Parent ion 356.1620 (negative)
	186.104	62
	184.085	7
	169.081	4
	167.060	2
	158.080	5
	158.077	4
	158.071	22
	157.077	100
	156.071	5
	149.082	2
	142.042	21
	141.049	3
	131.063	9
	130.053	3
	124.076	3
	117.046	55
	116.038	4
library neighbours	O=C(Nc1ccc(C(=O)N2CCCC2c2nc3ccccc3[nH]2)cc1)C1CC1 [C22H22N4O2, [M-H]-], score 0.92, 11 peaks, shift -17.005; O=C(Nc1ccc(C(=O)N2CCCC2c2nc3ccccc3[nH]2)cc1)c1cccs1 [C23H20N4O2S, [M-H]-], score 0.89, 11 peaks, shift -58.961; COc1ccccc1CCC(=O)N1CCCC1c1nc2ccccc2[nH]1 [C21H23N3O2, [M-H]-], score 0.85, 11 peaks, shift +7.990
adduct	[M-H]-
formula	C19H23N3O4
fragments	186.104 C11H12N3-; 157.077 C10H9N2-; 142.042 C8H4N3-; 131.063 C8H7N2-; 117.046 C7H5N2-
smiles	c12ccccc1[nH]c(C1CCCN1C(=O)C1COC(CCC(=O)O)C1)n2
instrument	Bruker timsTOF Pro 2
collision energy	60 eV
ccs	183.4
